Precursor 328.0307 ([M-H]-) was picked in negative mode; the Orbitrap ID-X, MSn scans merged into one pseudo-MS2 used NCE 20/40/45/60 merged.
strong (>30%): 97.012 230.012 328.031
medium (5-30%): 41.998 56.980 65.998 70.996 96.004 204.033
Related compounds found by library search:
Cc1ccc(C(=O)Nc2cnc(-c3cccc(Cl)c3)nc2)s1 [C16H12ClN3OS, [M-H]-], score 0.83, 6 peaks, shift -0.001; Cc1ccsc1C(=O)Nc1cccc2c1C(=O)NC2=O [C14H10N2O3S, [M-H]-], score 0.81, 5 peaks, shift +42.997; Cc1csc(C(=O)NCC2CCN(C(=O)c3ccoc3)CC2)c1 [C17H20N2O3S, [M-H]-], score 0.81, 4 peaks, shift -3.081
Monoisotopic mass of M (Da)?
329.0390
Molecular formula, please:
C16H12ClN3OS
Fragment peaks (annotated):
230.012 C11H5ClN3O-, 204.033 C10H7ClN3-, 97.012 C5H5S-, 96.004 C5H4S-, 41.998 CNO-
Detected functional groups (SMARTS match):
amide; benzene ring; thiophene; pyrimidine; aryl chloride
What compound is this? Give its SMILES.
c1(C(=O)Nc2cnc(-c3ccc(Cl)cc3)nc2)sccc1C
